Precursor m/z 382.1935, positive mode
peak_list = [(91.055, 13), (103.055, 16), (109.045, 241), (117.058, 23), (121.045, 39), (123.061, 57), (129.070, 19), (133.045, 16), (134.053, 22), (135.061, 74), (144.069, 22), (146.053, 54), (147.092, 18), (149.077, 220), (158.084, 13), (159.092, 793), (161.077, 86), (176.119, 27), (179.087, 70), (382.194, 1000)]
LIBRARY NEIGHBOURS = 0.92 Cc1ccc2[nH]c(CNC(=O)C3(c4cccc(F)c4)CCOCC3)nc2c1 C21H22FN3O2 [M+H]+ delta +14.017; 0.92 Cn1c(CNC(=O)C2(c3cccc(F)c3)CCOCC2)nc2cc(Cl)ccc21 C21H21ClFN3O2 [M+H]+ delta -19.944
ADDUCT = [M+H]+
CANDIDATE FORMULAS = C22H24FN3O2 (+2.5 ppm), C12H28FN9S2 (-8.1 ppm), C12H28ClN9OS (+9.5 ppm); 62 CHNOPSFCl formulas within 10 ppm
FORMULA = C22H24FN3O2
FRAGMENTS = 161.077 C11H10F+, 159.092 C10H11N2+, 149.077 C10H10F+, 135.061 C9H8F+, 109.045 C7H6F+
DIAGNOSTIC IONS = 109.045 = fluorobenzyl
GROUPS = amide; benzene ring; imidazole; aryl fluoride
SMILES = O=C(NCc1nc2cc(C)ccc2n1C)C1(c2cccc(F)c2)CCOCC1
INSTRUMENT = Bruker timsTOF Pro 2
COLLISION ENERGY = stepped 20/40/60 eV
CCS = 193.0
